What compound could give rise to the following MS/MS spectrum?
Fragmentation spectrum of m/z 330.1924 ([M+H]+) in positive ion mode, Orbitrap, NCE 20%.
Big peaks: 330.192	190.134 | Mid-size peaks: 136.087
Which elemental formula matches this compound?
C17H23N5O2
Identify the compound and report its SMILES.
C1CN(c2ncc(CC)cn2)CCC1N1CC(=O)N(C2CC2)C1=O
